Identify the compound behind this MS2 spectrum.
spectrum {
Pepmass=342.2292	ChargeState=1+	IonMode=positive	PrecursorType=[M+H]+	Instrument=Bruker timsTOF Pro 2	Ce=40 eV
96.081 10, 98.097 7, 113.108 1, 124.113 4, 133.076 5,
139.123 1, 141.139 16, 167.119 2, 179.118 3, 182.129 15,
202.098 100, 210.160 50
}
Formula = C19H27N5O
Smiles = Cc1nc2ccccc2n1CCNC(=O)N1CCC2CCC(C1)N2C
